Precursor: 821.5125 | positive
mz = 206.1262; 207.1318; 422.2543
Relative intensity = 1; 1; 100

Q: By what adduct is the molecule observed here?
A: [2M+Na]+
Q: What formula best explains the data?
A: C22H33N5O2
Q: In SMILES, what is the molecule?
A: O=C(NCc1ccccc1N1CCCCC1)N1CCC(N2CCCNC2=O)CC1
Q: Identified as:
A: 4-(2-oxo-1,3-diazinan-1-yl)-N-{[2-(piperidin-1-yl)phenyl]methyl}piperidine-1-carboxamide
Q: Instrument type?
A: Bruker timsTOF Pro 2
Q: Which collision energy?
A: 20/40/60 eV combined
Q: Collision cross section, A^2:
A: 278.1
